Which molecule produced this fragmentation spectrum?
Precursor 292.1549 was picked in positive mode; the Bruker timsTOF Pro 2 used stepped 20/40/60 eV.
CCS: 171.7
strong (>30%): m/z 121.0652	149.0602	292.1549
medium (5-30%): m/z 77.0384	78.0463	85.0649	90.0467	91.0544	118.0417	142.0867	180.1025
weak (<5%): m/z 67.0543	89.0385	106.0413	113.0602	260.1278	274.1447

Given [M+H]+, one obtains M = 292.1549 - 1.0073 = 291.1476 Da.
For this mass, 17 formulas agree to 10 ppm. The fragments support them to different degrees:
C16H21NO4 +1.9 ppm, 98%
C10H22N5O3P +5.5 ppm, 61%
C9H18FN7O3 +7.2 ppm, 64%
Scoring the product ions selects C16H21NO4 (mass error +1.9 ppm, RDBE 7).
Explaining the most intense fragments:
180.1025 C10H14NO2+, loss of C6H8O2
149.0602 C9H9O2+, loss of C7H13NO2
121.0652 C8H9O+, loss of C8H13NO3
91.0544 C7H7+, loss of C9H15NO4; benzyl/tropylium
90.0467 C7H6+, loss of C9H16NO4
85.0649 C5H9O+, loss of C11H13NO3
77.0384 C6H5+, loss of C10H17NO4; phenyl
Identified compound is methyl 4-{[N-methyl-1-(oxan-4-yl)formamido]methyl}benzoate; C16H21NO4; COC(=O)c1ccc(CN(C)C(=O)C2CCOCC2)cc1
